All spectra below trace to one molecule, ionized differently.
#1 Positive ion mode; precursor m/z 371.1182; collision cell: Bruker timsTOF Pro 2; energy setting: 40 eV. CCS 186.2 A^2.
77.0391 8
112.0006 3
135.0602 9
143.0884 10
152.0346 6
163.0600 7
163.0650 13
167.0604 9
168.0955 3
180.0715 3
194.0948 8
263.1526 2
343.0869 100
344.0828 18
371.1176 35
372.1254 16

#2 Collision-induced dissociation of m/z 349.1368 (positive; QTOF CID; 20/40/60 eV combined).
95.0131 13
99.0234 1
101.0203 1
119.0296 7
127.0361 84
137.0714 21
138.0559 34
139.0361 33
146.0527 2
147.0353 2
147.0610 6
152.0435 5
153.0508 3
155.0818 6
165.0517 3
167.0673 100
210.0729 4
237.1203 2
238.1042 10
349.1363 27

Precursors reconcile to 348.1290 from 371.1182 as [M+Na]+; 348.1295 from 349.1368 as [M+H]+.
Q: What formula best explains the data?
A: C18H18F2N2O3
Q: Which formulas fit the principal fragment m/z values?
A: from the [M+H]+ precursor, 167.0673 C10H9F2+; 139.0361 C8H5F2+; 137.0714 C7H9N2O+; 127.0361 C7H5F2+; 95.0131 C5H3O2+
Q: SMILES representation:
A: O=C(NCCNC(=O)C1(c2ccc(F)cc2F)CCC1)c1ccco1
Q: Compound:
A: N-(2-{[1-(2,4-difluorophenyl)cyclobutyl]formamido}ethyl)furan-2-carboxamide
